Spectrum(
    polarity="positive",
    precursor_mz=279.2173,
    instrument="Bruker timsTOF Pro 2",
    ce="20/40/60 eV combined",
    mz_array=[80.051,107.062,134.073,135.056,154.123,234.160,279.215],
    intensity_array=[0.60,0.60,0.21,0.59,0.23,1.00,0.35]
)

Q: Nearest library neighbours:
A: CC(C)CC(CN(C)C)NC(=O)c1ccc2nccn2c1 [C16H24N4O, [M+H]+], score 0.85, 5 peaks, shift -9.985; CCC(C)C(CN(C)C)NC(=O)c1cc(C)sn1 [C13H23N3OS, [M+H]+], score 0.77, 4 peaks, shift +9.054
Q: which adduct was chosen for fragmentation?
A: [M+H]+
Q: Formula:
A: C15H26N4O
Q: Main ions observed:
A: 234.160 C13H20N3O+; 154.123 C9H16NO+; 135.056 C7H7N2O+; 107.062 C6H7N2+; 80.051 C5H6N+
Q: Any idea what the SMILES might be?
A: CC(C)CC(CN(C)C)NC(=O)C1CC1c1c[nH]cn1
Q: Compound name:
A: (1RS,2RS)-N-[(2S)-1-(dimethylamino)-4-methylpentan-2-yl]-2-(1H-imidazol-4-yl)cyclopropane-1-carboxamide
